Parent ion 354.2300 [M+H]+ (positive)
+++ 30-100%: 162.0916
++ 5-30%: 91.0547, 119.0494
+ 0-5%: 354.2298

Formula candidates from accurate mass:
C18H32N3O2P (-1.4 ppm), C20H27N5O (+3.3 ppm), C17H31N5OS (-6.3 ppm), C17H33F2NO2S (+7.7 ppm); 21 CHNOPSFCl formulas within 10 ppm
Molecular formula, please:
C20H27N5O
What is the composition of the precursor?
C20H28N5O+
Fragment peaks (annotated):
162.0916 C10H12NO+, 119.0494 C8H7O+, 91.0547 C7H7+
Diagnostic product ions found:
91.0547 = benzyl/tropylium
Top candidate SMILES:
CN(C)Cc1ccccc1C(=O)N(C)CC1CCCN1c1cccnn1
Instrument:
Bruker timsTOF Pro 2
Which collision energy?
20/40/60 eV combined
